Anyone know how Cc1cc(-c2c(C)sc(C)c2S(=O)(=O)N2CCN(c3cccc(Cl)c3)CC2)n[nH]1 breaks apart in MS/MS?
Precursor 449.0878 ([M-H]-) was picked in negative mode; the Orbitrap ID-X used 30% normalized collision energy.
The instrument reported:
1) m/z:126.011; relInt:34
2) m/z:152.026; relInt:6
3) m/z:169.053; relInt:10
4) m/z:189.048; relInt:30
5) m/z:190.056; relInt:20
6) m/z:191.064; relInt:100
7) m/z:195.069; relInt:37
8) m/z:198.103; relInt:6
9) m/z:205.043; relInt:36
10) m/z:232.090; relInt:7
11) m/z:255.026; relInt:23
12) m/z:258.106; relInt:10
13) m/z:296.053; relInt:42
14) m/z:449.091; relInt:9
